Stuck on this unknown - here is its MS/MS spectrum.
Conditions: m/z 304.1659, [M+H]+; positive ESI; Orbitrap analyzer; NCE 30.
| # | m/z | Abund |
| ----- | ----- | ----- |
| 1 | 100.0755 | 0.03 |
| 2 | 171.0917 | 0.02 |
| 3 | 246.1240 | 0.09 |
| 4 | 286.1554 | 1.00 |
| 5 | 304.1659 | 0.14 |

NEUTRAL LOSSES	H2O (water) to 286.1554
FORMULA	C16H21N3O3
SMILES	CCC(O)c1nc2ccccc2n1CC(=O)N1CCOCC1
